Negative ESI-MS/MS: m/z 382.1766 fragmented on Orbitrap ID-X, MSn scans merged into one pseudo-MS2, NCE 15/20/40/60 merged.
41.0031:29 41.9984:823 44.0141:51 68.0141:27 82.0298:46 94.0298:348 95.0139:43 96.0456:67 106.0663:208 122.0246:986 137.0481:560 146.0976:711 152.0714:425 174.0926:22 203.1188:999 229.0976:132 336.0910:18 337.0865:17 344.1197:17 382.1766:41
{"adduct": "[M-H]-", "neutral_mass": "383.1845", "formula": "C21H25N3O4", "precursor_ion": "C21H24N3O4-", "fragments": "203.1188 C12H15N2O-; 146.0976 C10H12N-; 137.0481 C7H7NO2-; 122.0246 C6H4NO2-; 41.9984 CNO-", "smiles": "COc1ccc(NC(=O)NCC2CC(=O)N(c3ccc(C)cc3)C2)cc1OC"}
